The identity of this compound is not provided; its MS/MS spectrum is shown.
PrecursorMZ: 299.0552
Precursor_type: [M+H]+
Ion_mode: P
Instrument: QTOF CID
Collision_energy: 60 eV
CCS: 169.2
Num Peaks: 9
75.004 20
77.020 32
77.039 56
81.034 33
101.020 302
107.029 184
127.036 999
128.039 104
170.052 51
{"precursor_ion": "C14H13F2O3S+", "fragments": "170.052 C12H7F+, 127.036 C7H5F2+, 107.029 C7H4F+, 77.039 C6H5+", "diagnostic_ions": "77.039 = phenyl", "formula": "C14H12F2O3S", "smiles": "CS(=O)(=O)c1ccc(OCc2cccc(F)c2F)cc1"}
